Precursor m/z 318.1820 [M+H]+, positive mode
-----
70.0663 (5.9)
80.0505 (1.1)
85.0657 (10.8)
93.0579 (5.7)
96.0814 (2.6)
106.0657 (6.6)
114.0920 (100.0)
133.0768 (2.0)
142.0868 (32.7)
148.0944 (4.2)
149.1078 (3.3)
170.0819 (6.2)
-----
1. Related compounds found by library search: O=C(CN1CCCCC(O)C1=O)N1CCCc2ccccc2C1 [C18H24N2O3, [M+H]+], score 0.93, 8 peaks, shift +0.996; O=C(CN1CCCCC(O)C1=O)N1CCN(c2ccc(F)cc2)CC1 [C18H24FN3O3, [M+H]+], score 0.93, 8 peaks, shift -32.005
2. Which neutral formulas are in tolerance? C17H23N3O3 (+2.5 ppm), C17H23F4N (-6.1 ppm), C14H27N3O3S (-8.2 ppm); 22 CHNOPSFCl formulas within 10 ppm
3. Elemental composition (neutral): C17H23N3O3
4. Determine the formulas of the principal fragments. 170.0819 C8H12NO3+, 142.0868 C7H12NO2+, 114.0920 C6H12NO+, 106.0657 C7H8N+, 85.0657 C5H9O+
5. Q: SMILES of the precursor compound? O=C1C(O)CCCCN1CC(=O)N(Cc1ccncc1)C1CC1
6. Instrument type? Bruker timsTOF Pro 2
7. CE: 40 eV
8. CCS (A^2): 174.5
